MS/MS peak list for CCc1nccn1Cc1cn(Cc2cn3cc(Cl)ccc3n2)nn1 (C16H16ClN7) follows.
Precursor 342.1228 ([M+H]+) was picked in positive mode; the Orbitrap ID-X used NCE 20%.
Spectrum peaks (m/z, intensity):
Mass,Intensity,annotation
342.122,37,C16H17ClN7+
218.048,41,
165.021,100,C8H6ClN2+
97.076,27,C5H9N2+
